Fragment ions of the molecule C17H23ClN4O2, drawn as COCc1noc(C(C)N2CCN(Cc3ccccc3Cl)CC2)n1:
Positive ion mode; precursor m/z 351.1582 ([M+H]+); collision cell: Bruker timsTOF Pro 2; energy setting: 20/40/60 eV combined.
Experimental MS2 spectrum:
intense, > 30 %: 125.016, 237.117
moderate, 5–30 %: 84.081, 180.058, 351.159
faint, ≤ 5 %: 97.077, 112.100
